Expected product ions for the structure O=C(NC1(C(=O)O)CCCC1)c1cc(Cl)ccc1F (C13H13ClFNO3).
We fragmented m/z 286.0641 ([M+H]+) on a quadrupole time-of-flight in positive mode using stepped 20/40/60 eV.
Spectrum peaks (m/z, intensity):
m/z 108.984(92)[C6H2Cl+] 128.991(328)[C6H3ClF+] 156.986(999)[C7H3ClFO+] 240.059(510)[C12H12ClFNO+].
Ion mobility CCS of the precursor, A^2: 158.6
